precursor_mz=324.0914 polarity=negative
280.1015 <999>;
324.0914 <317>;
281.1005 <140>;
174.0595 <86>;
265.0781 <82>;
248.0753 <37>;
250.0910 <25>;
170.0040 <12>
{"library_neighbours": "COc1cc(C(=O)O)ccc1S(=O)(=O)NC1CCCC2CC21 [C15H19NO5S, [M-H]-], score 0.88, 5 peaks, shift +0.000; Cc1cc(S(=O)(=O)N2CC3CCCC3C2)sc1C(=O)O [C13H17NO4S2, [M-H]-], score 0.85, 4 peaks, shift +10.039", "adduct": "[M-H]-", "candidate_formulas": "C15H19NO5S (+0.9 ppm), C18H16ClN3O (+1.5 ppm), C13H22ClFNO3P (-7.1 ppm), C19H11N5O (+7.1 ppm), C14H20N3O2PS (-8.3 ppm); 58 CHNOPSFCl formulas within 10 ppm", "formula": "C15H19NO5S", "groups": "carboxylic acid; methoxy; sulfonamide; benzene ring; piperidine", "smiles": "C=CC1CCN(S(=O)(=O)c2ccc(C(=O)O)cc2OC)CC1", "name": "4-[(4-ethenylpiperidin-1-yl)sulfonyl]-3-methoxybenzoic acid", "instrument": "Bruker timsTOF Pro 2", "collision_energy": "20 eV", "ccs": "181.3"}
